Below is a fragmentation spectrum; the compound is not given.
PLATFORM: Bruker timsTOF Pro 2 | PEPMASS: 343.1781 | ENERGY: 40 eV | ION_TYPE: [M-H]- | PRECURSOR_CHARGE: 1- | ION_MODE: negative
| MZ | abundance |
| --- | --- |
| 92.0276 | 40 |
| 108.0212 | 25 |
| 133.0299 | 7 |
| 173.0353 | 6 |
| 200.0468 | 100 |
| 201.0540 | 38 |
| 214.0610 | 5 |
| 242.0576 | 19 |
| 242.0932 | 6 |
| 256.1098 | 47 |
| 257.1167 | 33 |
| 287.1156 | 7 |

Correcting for [M-H]-, the parent compound comes out at 343.1781 + 1.0073 = 344.1854 Da.
Taking C18H24N4O3 from the 43 candidates at 10 ppm (+1.6 ppm error, RDBE 9).
Fragment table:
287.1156 C14H15N4O3-, loss of butene (C4H8)
256.1098 C14H14N3O2-, loss of C4H9NO
242.0932 C13H12N3O2-, loss of C5H11NO
242.0576 C12H8N3O3-, loss of C6H15N
214.0610 C11H8N3O2-, loss of C7H15NO
200.0468 C10H6N3O2-, loss of C8H17NO
133.0299 C8H5O2-, loss of C10H18N4O
108.0212 C4H2N3O-, loss of C14H21NO2
Give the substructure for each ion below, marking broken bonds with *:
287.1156 *n1ccc(NC(=O)c2cccc(OCC(=O)N(C)C)c2)n1
256.1098 *Oc1cccc(C(=O)Nc2ccn(C(C)(C)C)n2)c1
242.0576 *C(=O)COc1cccc(C(=O)Nc2ccn(*)n2)c1
214.0610 *COc1cccc(C(=O)Nc2ccn(*)n2)c1
What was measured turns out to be CN(C)C(=O)COc1cccc(C(=O)Nc2ccn(C(C)(C)C)n2)c1, i.e. C18H24N4O3.
